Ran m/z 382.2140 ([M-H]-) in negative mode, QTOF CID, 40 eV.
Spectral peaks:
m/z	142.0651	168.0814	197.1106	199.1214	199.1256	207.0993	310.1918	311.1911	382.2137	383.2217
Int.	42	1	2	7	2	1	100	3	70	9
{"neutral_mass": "383.2209", "precursor_ion": "C22H28N3O3-", "fragments": "310.1918 C19H24N3O-; 142.0651 C10H8N-", "formula": "C22H29N3O3", "groups": "amide; carbamate; benzene ring; indole; piperidine", "smiles": "CCOC(=O)N1CCCC(C(=O)N2CCC(c3c[nH]c4ccccc34)CC2)C1"}
